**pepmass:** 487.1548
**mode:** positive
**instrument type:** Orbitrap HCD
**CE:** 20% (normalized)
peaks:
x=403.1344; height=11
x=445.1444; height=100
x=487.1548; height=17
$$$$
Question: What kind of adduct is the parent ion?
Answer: [M+H]+
Question: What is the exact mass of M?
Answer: 486.1474
Question: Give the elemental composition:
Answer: C25H22N6O3S
Question: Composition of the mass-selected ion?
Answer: C25H23N6O3S+
Question: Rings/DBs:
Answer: 18
Question: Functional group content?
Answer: amide, thioether, benzene ring, pyrazole
Question: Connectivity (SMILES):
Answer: CCSc1nnc2c(n1)OC(c1cn(C(C)=O)nc1-c1ccccc1)N(C(C)=O)c1ccccc1-2
